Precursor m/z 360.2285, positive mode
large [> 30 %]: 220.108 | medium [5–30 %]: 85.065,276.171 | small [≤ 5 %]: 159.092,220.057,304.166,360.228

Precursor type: [M+H]+
Which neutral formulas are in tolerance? C20H29N3O3 (+0.9 ppm), C13H29N9OS (-1.0 ppm), C10H27F2N9O3 (+2.0 ppm), C17H30FN3O4 (-2.3 ppm), C14H30N7O2P (+3.8 ppm); 16 CHNOPSFCl formulas within 5 ppm
Molecular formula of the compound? C20H29N3O3
Major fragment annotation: 304.166 C16H22N3O3+, 276.171 C15H22N3O2+, 220.108 C11H14N3O2+, 85.065 C5H9O+
Characteristic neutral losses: C4H8 (butene) to 304.166
Structure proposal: CC(Cc1cccc2c1cnn2C1CCCCO1)NC(=O)OC(C)(C)C
MS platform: Orbitrap ID-X
Collision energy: NCE 15
